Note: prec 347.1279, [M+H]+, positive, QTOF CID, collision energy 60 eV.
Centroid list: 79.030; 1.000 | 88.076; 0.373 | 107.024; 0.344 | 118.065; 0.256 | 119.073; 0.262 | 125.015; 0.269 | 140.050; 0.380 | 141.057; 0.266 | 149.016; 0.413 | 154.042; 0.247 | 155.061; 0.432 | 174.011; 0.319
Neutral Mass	346.1197
Formula	C17H19ClN4O2
Rdbe	10
Smiles	Cc1nc(C#N)c(NCC(c2ccccc2Cl)N2CCOCC2)o1
